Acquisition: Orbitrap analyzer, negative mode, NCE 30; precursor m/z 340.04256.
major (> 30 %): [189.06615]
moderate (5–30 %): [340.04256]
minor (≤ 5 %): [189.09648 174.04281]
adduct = [M-H]-
candidate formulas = C10H13F2N3O6S (+1.5 ppm), C13H15N3O4S2 (-1.6 ppm), C12H10F2N5O3P (+2.7 ppm), C19H5F2N5 (-4.3 ppm); 54 CHNOPSFCl formulas within 5 ppm
formula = C13H15N3O4S2
smiles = CCS(=O)(=O)c1nnc(NC(=O)Cc2ccc(OC)cc2)s1
